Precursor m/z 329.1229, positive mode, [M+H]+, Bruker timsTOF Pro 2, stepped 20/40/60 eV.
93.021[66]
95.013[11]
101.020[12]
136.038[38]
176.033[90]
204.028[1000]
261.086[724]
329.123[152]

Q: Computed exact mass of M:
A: 328.1147
Q: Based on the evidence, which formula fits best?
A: C14H15F3N4O2
Q: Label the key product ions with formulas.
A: 261.086 C11H12F3N2O2+; 204.028 C8H5F3NO2+; 176.033 C7H5F3NO+
Q: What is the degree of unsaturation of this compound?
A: 8
Q: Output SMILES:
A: O=C(NCCCn1ccnc1)c1ccc(OCC(F)(F)F)nc1
Q: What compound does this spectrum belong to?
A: N-[3-(1H-imidazol-1-yl)propyl]-6-(2,2,2-trifluoroethoxy)pyridine-3-carboxamide
